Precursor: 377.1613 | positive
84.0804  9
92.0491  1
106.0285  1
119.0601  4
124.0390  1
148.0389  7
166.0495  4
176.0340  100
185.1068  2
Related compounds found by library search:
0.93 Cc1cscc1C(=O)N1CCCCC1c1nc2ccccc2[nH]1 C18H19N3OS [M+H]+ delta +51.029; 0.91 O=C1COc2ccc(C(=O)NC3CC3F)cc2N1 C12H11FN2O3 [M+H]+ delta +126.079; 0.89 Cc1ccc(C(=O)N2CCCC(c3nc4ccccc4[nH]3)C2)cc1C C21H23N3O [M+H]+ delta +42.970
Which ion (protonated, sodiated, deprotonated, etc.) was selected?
[M+H]+
How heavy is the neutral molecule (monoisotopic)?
376.1535
Formula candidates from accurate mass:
C21H20N4O3 (+1.3 ppm), C11H26F2N6O2S2 (+3.6 ppm), C12H27Cl2FN6O2 (-4.3 ppm); 53 CHNOPSFCl formulas within 5 ppm
Formula:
C21H20N4O3
Identify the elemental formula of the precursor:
C21H21N4O3+
Major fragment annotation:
176.0340 C9H6NO3+; 148.0389 C8H6NO2+; 84.0804 C5H10N+
Signature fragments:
84.0804 = tetrahydropyridinium (piperidine type)
Compound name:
[2-(1H-benzimidazol-2-yl)piperidin-1-yl](3-hydroxy-2H-1,4-benzoxazin-6-yl)methanone
Best-matching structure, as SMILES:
c1cccc2nc(C3CCCCN3C(=O)c3ccc4c(c3)NC(=O)CO4)[nH]c12
Instrument:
Orbitrap ID-X
CE:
NCE 60
